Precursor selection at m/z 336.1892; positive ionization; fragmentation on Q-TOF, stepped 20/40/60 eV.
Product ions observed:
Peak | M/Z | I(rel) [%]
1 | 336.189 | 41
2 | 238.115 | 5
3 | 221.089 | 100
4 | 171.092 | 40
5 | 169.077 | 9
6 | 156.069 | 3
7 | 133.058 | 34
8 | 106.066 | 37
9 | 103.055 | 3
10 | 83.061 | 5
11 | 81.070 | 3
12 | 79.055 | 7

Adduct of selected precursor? [M+H]+. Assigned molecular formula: C18H23F2N3O. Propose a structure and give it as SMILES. C(=O)(CCC(C)C)NC(Cc1nccn1C(F)F)c1ccccc1.
